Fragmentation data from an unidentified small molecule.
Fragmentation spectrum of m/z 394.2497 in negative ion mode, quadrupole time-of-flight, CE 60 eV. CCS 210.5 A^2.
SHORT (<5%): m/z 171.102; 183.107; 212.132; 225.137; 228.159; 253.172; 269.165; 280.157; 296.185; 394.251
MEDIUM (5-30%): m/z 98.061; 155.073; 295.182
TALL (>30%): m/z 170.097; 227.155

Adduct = [M-H]-
Formula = C24H33N3O2
Smiles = CCc1cccc2c(C3CCN(C(=O)CC(C)N4CCCCC4=O)CC3)c[nH]c12
